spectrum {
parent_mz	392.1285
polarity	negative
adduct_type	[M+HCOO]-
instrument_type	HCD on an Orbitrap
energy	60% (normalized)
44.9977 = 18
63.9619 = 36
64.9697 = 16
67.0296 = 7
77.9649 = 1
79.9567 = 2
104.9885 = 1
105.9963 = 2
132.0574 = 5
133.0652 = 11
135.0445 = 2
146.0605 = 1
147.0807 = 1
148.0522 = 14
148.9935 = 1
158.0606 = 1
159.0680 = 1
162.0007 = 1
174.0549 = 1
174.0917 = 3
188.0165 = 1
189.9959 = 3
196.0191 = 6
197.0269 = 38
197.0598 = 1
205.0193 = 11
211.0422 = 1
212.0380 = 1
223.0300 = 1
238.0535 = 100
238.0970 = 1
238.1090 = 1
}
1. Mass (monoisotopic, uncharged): 347.1304
2. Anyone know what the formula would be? C17H21N3O3S
3. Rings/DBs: 9
4. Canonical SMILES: CC1Cc2cc(S(=O)(=O)NC3CC(Cn4cccn4)C3)ccc2O1
